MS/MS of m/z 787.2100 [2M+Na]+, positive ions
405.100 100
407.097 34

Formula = C18H20ClFN2O4
Rdbe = 9
Instrument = Bruker timsTOF Pro 2
Collision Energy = 20/40/60 eV combined
Ccs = 268.1
